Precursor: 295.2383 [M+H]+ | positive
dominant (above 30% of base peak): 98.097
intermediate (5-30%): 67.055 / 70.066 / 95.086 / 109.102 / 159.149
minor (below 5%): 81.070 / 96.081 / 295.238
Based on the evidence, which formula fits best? C17H30N2O2
Parent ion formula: C17H31N2O2+
Unsaturation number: 4
Identify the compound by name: 2-{bicyclo[2.2.1]heptan-2-yl}-N-(2-hydroxyethyl)-N-(1-methylpiperidin-4-yl)acetamide
Proposed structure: C1CC(N(CCO)C(=O)CC2CC3CCC2C3)CCN1C
Instrument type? Bruker timsTOF Pro 2
Energy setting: 40 eV
CCS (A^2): 175.5
